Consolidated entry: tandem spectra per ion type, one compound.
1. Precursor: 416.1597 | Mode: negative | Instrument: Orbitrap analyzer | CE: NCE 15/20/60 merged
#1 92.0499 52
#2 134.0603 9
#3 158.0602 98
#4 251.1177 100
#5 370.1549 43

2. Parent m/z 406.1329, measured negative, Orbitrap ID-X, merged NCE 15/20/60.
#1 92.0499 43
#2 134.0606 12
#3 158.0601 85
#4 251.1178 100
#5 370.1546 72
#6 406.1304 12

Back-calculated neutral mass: 371.1615 from 416.1597 as [M+HCOO]-; 371.1635 from 406.1329 as [M+Cl]-.
Give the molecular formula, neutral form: C23H21N3O2. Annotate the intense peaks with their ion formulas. from the [M+Cl]- precursor, 370.1546 C23H20N3O2-, 251.1178 C16H15N2O-, 134.0606 C8H8NO-, 92.0499 C6H6N-. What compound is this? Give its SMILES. C(C(=O)Nc1ccccc1)C1(C)Nc2ccccc2C(=O)N1c1ccccc1.
